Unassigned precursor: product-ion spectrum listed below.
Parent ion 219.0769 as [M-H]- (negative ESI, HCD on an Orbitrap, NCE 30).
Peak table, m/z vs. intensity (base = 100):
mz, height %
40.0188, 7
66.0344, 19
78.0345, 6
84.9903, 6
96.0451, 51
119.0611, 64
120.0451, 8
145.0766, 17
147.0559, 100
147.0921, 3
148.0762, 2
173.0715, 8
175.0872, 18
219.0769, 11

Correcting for [M-H]-, the parent compound comes out at 219.0769 + 1.0073 = 220.0842 Da.
Against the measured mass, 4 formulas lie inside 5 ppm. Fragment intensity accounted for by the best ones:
C6H13ClN6O +1.1 ppm, 27%
C9H14F2N2S -1.8 ppm, 32%
C11H12N2O3 -2.8 ppm, 98%
C6H12F4N2O2 +3.1 ppm, 2%
Peak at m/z 147.0559: consistent with C8H7N2O- from C11H12N2O3, impossible for C9H14F2N2S.
C11H12N2O3 explains the most fragment signal, so it is taken as the formula (-2.8 ppm, 7 rings plus double bonds).
Formulas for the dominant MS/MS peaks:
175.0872 C10H11N2O-, loss of carbon dioxide (CO2)
173.0715 C10H9N2O-, loss of formic acid (or H2O + CO) (CH2O2)
147.0559 C8H7N2O-, loss of C3H4O2
145.0766 C9H9N2-, loss of C2H2O3
119.0611 C7H7N2-, loss of C4H4O3
96.0451 C5H6NO-, loss of C6H5NO2
66.0344 C4H4N-, loss of C7H7NO3
Matched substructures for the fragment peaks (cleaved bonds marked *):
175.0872 *C1CCCN1C(=O)c1ccncc1
173.0715 *C1CCCN1C(=O)c1ccncc1
147.0559 *CCN(*)C(=O)c1ccncc1
66.0344 *C1CCCN1*
Everything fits O=C(O)C1CCCN1C(=O)c1ccncc1, a C11H12N2O3 molecule.
